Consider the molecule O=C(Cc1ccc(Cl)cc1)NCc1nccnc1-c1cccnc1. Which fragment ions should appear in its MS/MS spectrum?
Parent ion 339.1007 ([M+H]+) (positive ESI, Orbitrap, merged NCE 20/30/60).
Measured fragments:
123.024 21
125.015 605
143.060 220
170.071 999
187.098 812
201.102 24
339.100 989
